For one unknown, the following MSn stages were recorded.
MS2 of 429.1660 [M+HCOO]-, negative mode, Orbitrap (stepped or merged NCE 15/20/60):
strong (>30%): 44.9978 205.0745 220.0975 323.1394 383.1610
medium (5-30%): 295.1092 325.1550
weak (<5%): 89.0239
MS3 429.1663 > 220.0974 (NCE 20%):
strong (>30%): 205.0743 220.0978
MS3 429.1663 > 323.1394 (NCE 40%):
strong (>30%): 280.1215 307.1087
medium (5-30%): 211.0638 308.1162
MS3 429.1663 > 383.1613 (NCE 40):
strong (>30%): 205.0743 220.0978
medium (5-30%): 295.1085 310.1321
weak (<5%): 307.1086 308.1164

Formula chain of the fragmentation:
C22H25N2O7- -(C10H11NO4)-> C12H14NO3-
C22H25N2O7- -(C3H6O4)-> C19H19N2O3-
C22H25N2O7- -(CH2O2)-> C21H23N2O5-
Determine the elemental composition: C21H24N2O5
What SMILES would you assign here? COc1ccc(NC(=O)COc2ccc(C(=O)N3CCCC3)cc2OC)cc1
